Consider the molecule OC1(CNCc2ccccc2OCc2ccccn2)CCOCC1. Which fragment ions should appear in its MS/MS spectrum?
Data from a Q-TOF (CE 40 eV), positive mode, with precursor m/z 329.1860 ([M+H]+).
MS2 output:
- abundant [>30%]: 92.050 [C6H6N+]	170.097 [C12H12N+]	198.092 [C13H12NO+]
- less abundant [5-30%]: 156.081 [C11H10N+]	168.081 [C12H10N+]	180.081 [C13H10N+]	183.068 [C12H9NO+]	196.076 [C13H10NO+]
